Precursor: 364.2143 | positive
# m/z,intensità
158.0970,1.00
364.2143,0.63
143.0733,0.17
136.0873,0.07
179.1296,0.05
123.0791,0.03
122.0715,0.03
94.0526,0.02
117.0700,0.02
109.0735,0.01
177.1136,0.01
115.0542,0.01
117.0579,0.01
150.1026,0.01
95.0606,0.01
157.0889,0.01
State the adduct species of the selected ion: [M+H]+. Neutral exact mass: 363.2059. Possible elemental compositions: C21H25N5O (+3.1 ppm), C12H28F3N5O4 (-6.4 ppm), C20H29NO5 (+6.7 ppm); 29 CHNOPSFCl formulas within 10 ppm. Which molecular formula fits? C21H25N5O. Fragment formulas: 158.0970 C11H12N+, 143.0733 C10H9N+, 136.0873 C7H10N3+. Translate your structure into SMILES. Cc1nccc(N2CCN(C(=O)C(C)c3cn(C)c4ccccc34)CC2)n1. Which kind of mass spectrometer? Bruker timsTOF Pro 2. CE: stepped 20/40/60 eV. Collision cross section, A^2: 180.1.
